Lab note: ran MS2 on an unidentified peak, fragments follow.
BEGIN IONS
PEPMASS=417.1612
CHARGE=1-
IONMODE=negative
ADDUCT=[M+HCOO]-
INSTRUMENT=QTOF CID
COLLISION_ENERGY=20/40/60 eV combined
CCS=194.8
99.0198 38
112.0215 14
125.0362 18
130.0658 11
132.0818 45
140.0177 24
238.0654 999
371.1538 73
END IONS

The [M+HCOO]- assignment implies a neutral mass of 417.1612 - 44.9982 = 372.1630 Da.
Taking C19H24N4O2S from the 82 candidates at 10 ppm (+2.7 ppm error, RDBE 10).
Product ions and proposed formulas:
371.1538 C19H23N4O2S-, loss of formic acid from the adduct (CH2O2)
238.0654 C10H12N3O2S-, loss of C10H13NO2
132.0818 C9H10N-, loss of C11H15N3O4S
99.0198 C3H3N2O2-, loss of C17H22N2O2S
Answer: C19H24N4O2S, Cc1nc(C)c(C(C)NC(=O)NCC(=O)N2CCCc3ccccc32)s1
